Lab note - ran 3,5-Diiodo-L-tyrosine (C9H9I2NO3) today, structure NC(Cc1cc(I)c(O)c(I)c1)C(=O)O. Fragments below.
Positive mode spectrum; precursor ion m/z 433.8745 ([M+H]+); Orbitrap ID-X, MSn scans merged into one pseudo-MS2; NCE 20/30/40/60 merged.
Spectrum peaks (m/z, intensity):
# m/z  Relative intensity  Annotation
79.0541  174
89.0385  281
106.0649  108
107.0489  197  C7H7O+
133.0520  103  C8H7NO+
134.0597  278  C8H8NO+
219.9380  245  C6H5IO+
233.9538  238  C7H7IO+
243.9380  125  C8H5IO+
259.9569  116  C8H7INO+
260.9410  186  C8H6IO2+
260.9646  711  C8H8INO+
261.9485  127  C8H7IO2+
271.9331  178  C9H5IO2+
288.9362  83  C9H6IO3+
289.9436  558  C9H7IO3+
374.8372  128
387.8687  999  C8H8I2NO+
416.8477  210  C9H7I2O3+
433.8744  237  C9H10I2NO3+
